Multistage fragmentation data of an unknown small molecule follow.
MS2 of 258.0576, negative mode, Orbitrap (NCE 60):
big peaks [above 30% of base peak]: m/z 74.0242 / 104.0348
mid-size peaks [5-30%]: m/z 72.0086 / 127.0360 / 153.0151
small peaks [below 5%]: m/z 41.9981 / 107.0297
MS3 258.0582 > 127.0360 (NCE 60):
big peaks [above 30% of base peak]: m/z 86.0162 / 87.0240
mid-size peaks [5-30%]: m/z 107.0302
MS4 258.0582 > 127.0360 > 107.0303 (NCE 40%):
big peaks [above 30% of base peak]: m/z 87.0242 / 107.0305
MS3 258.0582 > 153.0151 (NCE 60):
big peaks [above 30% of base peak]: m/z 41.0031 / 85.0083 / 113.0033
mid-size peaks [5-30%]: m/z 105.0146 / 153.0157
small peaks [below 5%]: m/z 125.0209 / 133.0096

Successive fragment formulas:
C11H10F2NO4- -(C4H5NO4)-> C7H5F2- -(FH)-> C7H4F-
Adduct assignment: [M-H]-. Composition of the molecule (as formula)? C11H11F2NO4. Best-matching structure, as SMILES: O=C(Cc1ccc(F)c(F)c1)NC(CO)C(=O)O.
